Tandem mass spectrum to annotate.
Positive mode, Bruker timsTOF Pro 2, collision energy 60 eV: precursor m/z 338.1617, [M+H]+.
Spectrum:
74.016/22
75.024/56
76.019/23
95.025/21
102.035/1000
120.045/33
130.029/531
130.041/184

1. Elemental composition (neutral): C18H19N5O2
2. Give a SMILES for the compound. CCOc1ccnc(N2CCN(C(=O)c3cccc(C#N)c3)CC2)n1
